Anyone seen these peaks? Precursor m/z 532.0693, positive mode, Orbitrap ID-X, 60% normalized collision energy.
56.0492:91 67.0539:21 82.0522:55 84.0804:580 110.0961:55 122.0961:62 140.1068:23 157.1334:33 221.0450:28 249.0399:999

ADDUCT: [M+H]+
FORMULA: C21H21F3IN3O2
FRAGMENTS: 249.0399 C13H6F3NO+; 84.0804 C5H10N+; 56.0492 C3H6N+
DIAGNOSTIC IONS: 84.0804 = tetrahydropyridinium (piperidine type)
NAME: Cobimetinib
SMILES: Ic1ccc(Nc2c(C(=O)N3CC(O)(C4CCCCN4)C3)ccc(F)c2F)c(F)c1
